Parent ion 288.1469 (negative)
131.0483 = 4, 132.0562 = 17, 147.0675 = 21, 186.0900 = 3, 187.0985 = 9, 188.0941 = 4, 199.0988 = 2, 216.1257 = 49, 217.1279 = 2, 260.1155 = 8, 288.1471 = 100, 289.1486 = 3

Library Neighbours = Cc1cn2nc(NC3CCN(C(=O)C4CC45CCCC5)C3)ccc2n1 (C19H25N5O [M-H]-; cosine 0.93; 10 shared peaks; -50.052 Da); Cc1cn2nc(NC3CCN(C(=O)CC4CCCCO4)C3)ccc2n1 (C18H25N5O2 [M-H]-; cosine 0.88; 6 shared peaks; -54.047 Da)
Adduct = [M-H]-
Candidate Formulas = C14H19N5O2 (+1.0 ppm), C14H27NOS2 (+2.7 ppm), C11H20FN5O3 (-2.9 ppm), C9H20ClN9 (+4.0 ppm), C13H24ClN3O2 (-5.3 ppm); 12 CHNOPSFCl formulas within 10 ppm
Formula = C14H19N5O2
Precursor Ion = C14H18N5O2-
Fragments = 216.1257 C11H14N5-, 147.0675 C7H7N4-, 132.0562 C7H6N3-
Smiles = COCC(=O)N1CCC(Nc2ccc3nc(C)cn3n2)C1
Instrument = Bruker timsTOF Pro 2
Collision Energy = 20/40/60 eV combined
Ccs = 173.8
